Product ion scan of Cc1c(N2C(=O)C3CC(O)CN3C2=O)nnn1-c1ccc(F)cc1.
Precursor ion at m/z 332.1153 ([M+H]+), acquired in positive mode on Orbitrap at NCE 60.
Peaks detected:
58.065 → 5
68.049 → 22
70.029 → 5
86.060 → 28
110.040 → 4
113.040 → 4
121.045 → 5
123.035 → 5
128.049 → 5
136.056 → 87
148.056 → 77
149.063 → 11
163.067 → 14
176.038 → 12
191.061 → 5
219.068 → 100
